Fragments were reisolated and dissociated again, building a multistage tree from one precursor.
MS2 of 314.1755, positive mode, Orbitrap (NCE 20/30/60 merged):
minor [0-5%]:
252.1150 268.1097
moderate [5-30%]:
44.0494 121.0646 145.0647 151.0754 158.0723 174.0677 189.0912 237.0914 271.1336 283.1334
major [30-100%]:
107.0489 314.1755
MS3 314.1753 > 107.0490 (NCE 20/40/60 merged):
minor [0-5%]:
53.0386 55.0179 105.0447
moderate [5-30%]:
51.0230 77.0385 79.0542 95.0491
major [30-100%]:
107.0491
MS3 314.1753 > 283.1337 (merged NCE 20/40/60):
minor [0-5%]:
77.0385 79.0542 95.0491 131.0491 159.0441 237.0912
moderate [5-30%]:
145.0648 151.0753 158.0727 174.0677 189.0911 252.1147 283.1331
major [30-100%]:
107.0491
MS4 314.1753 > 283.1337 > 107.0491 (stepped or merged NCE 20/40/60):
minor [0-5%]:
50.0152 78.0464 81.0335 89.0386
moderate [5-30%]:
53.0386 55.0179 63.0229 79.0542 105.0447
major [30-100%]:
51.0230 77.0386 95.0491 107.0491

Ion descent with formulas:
C19H24NO3+ -(C12H17NO2)-> C7H7O+
C19H24NO3+ -(CH5N)-> C18H19O3+ -(C11H12O2)-> C7H7O+
Q: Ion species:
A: [M+H]+
Q: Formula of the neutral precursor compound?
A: C19H23NO3
Q: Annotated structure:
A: N1(C)CCc2cc(OC)c(OC)cc2C1Cc1ccc(O)cc1
Q: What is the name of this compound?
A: Armepavine
